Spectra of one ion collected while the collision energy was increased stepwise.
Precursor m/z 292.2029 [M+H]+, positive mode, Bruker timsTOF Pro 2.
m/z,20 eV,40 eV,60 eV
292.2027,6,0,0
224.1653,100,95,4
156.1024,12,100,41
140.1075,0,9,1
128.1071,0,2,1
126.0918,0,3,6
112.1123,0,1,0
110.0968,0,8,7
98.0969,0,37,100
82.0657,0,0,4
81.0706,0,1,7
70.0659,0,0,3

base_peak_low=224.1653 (C13H22NO2+); base_peak_high=98.0969 (C6H12N+)
Q: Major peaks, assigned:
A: 224.1653 C13H22NO2+; 156.1024 C8H14NO2+; 98.0969 C6H12N+
Q: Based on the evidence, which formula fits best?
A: C16H25N3O2
Q: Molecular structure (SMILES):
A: O=C(COC1CCCC1)N1CCCCC1Cn1cccn1
